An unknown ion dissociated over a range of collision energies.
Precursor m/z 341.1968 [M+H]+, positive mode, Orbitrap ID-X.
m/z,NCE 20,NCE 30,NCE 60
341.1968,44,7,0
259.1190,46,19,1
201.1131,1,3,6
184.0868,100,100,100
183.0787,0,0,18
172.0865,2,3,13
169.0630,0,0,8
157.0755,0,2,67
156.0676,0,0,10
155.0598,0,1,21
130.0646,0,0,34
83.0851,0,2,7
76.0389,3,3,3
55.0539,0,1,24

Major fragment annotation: 259.1190 C13H15N4O2+, 184.0868 C11H10N3+, 183.0787 C11H9N3+, 172.0865 C10H10N3+, 157.0755 C10H9N2+, 155.0598 C10H7N2+, 55.0539 C4H7+
Empirical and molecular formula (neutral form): C19H24N4O2
Canonical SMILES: O=C(COC1CCCCC1)N1CCc2[nH]cnc2C1c1cccnc1
